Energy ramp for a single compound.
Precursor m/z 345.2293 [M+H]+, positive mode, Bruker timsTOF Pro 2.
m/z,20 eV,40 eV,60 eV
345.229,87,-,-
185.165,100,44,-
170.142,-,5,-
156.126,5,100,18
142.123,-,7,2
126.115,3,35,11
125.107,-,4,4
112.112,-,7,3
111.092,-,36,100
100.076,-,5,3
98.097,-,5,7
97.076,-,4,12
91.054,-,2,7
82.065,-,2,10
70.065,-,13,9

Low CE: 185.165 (C10H21N2O+) most intense. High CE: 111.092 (C6H11N2+) most intense.
fragments: 185.165 C10H21N2O+; 156.126 C8H16N2O+; 126.115 C7H14N2+; 111.092 C6H11N2+; 97.076 C5H9N2+; 82.065 C5H8N+; 70.065 C4H8N+
formula: C19H28N4O2
smiles: CCC1CN(Cc2nc(Cc3ccccc3)no2)CCN1CCOC
name: 4-[(3-benzyl-1,2,4-oxadiazol-5-yl)methyl]-2-ethyl-1-(2-methoxyethyl)piperazine
